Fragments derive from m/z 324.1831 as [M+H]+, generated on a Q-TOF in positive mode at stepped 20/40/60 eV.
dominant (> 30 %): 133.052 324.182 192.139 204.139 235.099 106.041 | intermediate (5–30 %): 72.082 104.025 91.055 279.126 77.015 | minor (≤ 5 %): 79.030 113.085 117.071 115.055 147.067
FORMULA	C18H21N5O
GROUPS	tertiary amine, aniline nitrogen, nitrile, benzene ring, morpholine
NAME	5-({[(2S,3S)-4-ethyl-3-phenylmorpholin-2-yl]methyl}amino)pyrazine-2-carbonitrile
SMILES	CCN1CCOC(CNc2cnc(C#N)cn2)C1c1ccccc1
